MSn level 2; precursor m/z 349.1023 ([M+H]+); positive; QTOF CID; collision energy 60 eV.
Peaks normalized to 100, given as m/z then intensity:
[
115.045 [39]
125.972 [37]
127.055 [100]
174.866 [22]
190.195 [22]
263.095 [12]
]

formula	C17H17FN2O3S
smiles	NS(=O)(=O)Cc1cccc(NC(=O)C2CC2c2ccc(F)cc2)c1
